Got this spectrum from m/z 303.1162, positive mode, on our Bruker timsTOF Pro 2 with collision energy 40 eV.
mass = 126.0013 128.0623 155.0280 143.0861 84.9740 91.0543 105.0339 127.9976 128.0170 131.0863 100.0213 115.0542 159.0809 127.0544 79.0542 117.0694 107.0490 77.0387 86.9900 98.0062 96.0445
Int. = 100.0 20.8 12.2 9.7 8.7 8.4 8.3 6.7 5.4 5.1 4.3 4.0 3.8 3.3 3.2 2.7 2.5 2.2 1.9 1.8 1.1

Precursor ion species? [M+H]+. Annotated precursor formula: C16H19N2O2S+. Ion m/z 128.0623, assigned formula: C10H8+. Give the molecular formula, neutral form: C16H18N2O2S. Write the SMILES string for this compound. Cc1nscc1C(=O)NCC1CCOC1c1ccccc1.
